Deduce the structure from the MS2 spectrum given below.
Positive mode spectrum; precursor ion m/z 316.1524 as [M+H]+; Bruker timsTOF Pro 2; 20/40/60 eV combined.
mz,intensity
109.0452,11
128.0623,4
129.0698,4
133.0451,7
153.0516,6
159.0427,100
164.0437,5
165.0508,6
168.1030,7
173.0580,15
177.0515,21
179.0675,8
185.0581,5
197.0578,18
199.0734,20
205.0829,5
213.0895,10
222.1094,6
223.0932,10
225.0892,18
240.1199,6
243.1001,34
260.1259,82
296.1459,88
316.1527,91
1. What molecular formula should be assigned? C16H20F3NO2
2. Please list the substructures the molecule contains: amide; benzene ring; trifluoromethyl
3. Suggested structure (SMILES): CCC(=O)NCC1(c2cccc(C(F)(F)F)c2)CCOCC1
